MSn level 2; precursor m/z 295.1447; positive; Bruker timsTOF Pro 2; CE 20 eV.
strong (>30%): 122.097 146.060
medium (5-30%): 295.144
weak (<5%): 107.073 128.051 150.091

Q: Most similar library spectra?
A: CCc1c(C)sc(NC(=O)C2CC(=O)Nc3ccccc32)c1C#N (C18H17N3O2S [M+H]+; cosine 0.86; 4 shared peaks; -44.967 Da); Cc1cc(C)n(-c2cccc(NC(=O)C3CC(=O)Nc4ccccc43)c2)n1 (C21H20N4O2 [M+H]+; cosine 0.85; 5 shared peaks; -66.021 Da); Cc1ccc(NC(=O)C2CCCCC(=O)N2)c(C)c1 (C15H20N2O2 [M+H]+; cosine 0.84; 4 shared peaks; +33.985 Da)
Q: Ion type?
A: [M+H]+
Q: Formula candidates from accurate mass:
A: C9H20FN6O2P (+1.6 ppm), C18H18N2O2 (+2.0 ppm), C12H20F2N2O4 (-5.7 ppm), C11H15FN8O (+7.3 ppm); 24 CHNOPSFCl formulas within 10 ppm
Q: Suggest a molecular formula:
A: C18H18N2O2
Q: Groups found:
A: amide; lactam; benzene ring
Q: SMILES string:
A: Cc1ccc(N(C)C(=O)C2CC(=O)Nc3ccccc32)cc1
Q: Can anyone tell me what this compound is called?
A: N-methyl-N-(4-methylphenyl)-2-oxo-1,2,3,4-tetrahydroquinoline-4-carboxamide
